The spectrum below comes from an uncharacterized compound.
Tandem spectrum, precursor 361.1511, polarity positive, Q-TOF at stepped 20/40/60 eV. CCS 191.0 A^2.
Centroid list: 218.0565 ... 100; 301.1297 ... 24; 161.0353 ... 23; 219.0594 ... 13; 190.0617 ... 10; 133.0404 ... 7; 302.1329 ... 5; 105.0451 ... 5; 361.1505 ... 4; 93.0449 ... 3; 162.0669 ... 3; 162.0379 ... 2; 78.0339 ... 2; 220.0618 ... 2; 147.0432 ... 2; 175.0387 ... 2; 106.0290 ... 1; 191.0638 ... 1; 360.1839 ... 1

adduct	[M+H]+
neutral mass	360.1434
precursor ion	C17H21N4O5+
fragments	301.1297 C15H17N4O3+; 218.0565 C10H8N3O3+; 161.0353 C8H5N2O2+
neutral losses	C2H4O2 (acetic acid) to 301.1297
formula	C17H20N4O5
rdbe	10
groups	ester, amide, pyridine, piperidine, pyrimidine
smiles	CC(=O)OC1CCN(C(=O)c2cnc3c(c2)c(=O)n(C)c(=O)n3C)CC1
